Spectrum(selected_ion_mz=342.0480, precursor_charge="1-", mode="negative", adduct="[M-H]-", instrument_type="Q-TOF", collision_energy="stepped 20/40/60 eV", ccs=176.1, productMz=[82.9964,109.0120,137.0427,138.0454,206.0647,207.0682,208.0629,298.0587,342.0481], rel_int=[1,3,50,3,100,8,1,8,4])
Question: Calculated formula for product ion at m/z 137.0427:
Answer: C8H9S-
Question: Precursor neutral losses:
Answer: CO2 (carbon dioxide) to 298.0587
Question: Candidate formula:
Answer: C14H17NO5S2
Question: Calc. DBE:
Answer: 7
Question: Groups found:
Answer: carboxylic acid; amide; thiophene
Question: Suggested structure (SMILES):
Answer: C1CCCc2scc(C(=O)N3CCS(=O)(=O)CC3C(=O)O)c21
